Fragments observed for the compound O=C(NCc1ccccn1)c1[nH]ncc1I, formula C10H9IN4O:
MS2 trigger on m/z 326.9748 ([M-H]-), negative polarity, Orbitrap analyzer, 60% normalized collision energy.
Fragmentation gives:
# Product m/z	Relative intensity
126.9048	100.0
165.9157	42.1
192.9266	28.0
65.0142	19.7
